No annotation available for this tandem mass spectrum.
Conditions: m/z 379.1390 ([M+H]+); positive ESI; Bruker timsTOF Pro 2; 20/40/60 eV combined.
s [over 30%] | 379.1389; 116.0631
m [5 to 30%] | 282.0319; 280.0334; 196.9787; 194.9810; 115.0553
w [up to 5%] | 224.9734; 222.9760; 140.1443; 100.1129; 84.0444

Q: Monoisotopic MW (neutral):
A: 378.1307
Q: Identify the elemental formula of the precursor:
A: C19H28BrN2O+
Q: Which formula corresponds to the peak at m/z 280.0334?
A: C13H15BrNO+
Q: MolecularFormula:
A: C19H27BrN2O
Q: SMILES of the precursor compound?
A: CC1CCN(C(C)CNC(=O)C2(c3cccc(Br)c3)CC2)CC1
